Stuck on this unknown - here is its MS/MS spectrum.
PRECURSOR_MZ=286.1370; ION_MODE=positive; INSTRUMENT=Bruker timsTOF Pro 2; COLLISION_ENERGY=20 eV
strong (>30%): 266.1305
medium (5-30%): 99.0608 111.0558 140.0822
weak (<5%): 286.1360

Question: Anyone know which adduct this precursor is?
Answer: [M+H]+
Question: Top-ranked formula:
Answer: C13H17F2N3O2
Question: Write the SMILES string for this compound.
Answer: Cc1noc(C2CN(C(=O)C3CCCC(F)(F)C3)C2)n1
